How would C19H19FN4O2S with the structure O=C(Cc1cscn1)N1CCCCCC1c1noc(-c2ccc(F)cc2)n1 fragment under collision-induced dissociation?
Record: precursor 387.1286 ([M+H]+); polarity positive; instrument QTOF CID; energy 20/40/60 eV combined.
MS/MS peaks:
- 98.006, 20 "C4H4NS+"
- 98.097, 100 "C6H12N+"
- 123.025, 9
- 126.001, 3 "C5H4NOS+"
- 223.090, 29 "C11H15N2OS+"
- 262.136, 24 "C14H17FN3O+"
- 369.119, 3 "C19H18FN4OS+"
- 387.129, 52 "C19H20FN4O2S+"
